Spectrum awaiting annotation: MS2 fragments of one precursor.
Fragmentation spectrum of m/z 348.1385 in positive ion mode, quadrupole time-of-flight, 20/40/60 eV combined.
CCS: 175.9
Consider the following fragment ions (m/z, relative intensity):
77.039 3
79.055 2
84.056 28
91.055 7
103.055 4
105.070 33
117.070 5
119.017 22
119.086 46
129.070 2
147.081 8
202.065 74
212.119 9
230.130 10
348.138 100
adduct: [M+H]+
formula: C17H21N3O3S
smiles: O=C(CCc1cccc(C)c1)Nc1ccnn1C1CCS(=O)(=O)C1
